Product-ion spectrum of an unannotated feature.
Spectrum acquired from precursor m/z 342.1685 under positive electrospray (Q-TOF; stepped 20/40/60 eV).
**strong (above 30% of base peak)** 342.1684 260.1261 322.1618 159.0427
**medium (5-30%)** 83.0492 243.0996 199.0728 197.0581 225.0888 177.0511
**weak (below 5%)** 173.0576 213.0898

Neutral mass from [M+H]+: 342.1685 - 1.0073 = 341.1612 Da.
Accurate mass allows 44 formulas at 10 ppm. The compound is C18H22F3NO2 (+2.8 ppm, 7 rings plus double bonds).
So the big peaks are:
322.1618 C18H22F2NO2+, loss of hydrogen fluoride (FH)
260.1261 C13H17F3NO+, loss of C5H6O
243.0996 C13H14F3O+, loss of C5H9NO
159.0427 C8H6F3+, loss of C10H17NO2
83.0492 C5H7O+, loss of C13H16F3NO
This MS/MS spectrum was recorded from O=C(NCC1(c2cccc(C(F)(F)F)c2)CCOCC1)C1CCC1, which has the formula C18H22F3NO2.
